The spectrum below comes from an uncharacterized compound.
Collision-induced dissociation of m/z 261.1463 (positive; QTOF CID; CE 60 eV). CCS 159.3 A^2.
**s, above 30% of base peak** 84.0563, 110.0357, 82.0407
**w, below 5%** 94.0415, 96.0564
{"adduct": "[M+H]+", "formula": "C12H16N6O", "groups": "urea, pyrazole", "smiles": "CC(C1CC1)n1nccc1NC(=O)Nc1cc[nH]n1"}
